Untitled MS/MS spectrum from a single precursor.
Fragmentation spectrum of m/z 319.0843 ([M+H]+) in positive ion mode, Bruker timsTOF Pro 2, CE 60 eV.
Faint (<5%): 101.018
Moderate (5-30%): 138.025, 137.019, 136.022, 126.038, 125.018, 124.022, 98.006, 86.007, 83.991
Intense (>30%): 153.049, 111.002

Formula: C12H13F3N4OS
Smiles: FC(F)(F)CCc1noc(C2CCCN2c2nccs2)n1
Name: 5-[1-(1,3-thiazol-2-yl)pyrrolidin-2-yl]-3-(3,3,3-trifluoropropyl)-1,2,4-oxadiazole
